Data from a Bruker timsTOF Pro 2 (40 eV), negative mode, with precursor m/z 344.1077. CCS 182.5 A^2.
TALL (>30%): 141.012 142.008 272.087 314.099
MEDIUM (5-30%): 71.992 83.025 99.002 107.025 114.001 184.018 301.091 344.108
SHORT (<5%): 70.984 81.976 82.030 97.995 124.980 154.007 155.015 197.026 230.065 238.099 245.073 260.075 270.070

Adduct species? [M-H]-. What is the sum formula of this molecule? C17H19N3O3S. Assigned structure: CC(=O)Nc1nc(C(=O)N2CCC(CO)(c3ccccc3)C2)cs1.
